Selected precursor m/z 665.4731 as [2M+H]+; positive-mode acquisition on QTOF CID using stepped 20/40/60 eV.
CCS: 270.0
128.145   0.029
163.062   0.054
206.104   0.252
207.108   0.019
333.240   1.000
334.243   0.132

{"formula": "C17H28N6O", "fragments": "333.240 C17H29N6O+; 206.104 C9H12N5O+; 163.062 C7H7N4O+", "rdbe": "7", "groups": "secondary amine; urea; piperazine; pyrimidine", "smiles": "c1nc(N2CCNCC2)ncc1NC(=O)NCC1C(C)(C)C1(C)C"}
